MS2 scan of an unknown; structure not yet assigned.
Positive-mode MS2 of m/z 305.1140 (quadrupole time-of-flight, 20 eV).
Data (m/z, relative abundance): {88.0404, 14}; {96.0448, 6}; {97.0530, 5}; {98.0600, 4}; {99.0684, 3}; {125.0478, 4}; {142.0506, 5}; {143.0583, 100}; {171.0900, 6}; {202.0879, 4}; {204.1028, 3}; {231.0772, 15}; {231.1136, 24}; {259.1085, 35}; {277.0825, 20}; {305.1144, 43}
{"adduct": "[M+H]+", "formula": "C15H16N2O5", "rdbe": "9", "smiles": "CCOc1cc(C#N)ccc1OC1CCN(CC(=O)O)C1=O"}
